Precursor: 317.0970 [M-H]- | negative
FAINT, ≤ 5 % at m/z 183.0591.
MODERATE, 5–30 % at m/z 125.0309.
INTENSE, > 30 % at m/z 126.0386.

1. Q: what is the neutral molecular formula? C16H18N2O3S
2. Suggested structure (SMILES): CCCc1ncc(C(=O)N(C)Cc2ccc(C(=O)O)cc2)s1
3. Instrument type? Bruker timsTOF Pro 2
4. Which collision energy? 40 eV
5. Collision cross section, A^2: 189.0
